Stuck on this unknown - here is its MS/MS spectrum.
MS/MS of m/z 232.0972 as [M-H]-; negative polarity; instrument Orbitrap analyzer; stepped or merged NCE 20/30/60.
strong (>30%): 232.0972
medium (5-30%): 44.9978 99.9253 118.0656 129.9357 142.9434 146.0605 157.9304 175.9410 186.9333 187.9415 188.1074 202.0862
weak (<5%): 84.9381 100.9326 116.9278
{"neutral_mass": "233.1052", "fragments": "202.0862 C12H12NO2-; 188.1074 C12H14NO-; 146.0605 C9H8NO-; 118.0656 C8H8N-; 44.9978 CHO2-", "formula": "C13H15NO3", "rdbe": "7", "groups": "carboxylic acid, lactam, benzene ring", "smiles": "CC(c1ccccc1)N1CC(C(=O)O)CC1=O"}
